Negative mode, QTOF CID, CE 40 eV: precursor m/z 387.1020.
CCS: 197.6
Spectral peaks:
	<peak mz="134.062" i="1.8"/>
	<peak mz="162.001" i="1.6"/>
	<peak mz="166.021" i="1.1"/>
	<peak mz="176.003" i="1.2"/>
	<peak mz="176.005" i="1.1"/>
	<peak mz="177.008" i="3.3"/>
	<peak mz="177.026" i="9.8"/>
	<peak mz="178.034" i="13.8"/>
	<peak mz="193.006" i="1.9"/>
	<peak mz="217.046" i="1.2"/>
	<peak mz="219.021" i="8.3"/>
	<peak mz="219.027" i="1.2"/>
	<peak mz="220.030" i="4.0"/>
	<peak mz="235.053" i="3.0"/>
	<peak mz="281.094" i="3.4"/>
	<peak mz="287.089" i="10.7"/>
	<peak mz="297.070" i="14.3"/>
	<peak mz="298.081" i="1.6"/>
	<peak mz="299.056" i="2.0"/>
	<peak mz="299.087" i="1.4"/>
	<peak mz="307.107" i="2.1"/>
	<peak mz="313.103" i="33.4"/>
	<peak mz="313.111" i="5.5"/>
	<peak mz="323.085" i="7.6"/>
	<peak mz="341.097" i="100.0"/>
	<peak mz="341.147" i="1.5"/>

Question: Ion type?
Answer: [M+HCOO]-
Question: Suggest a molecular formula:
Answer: C18H18N2O3S
Question: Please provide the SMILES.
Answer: COc1ccc(CNC(=O)c2ccc3c(c2)NC(=O)C(C)S3)cc1
Question: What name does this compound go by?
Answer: N-[(4-methoxyphenyl)methyl]-2-methyl-3-oxo-3,4-dihydro-2H-1,4-benzothiazine-6-carboxamide
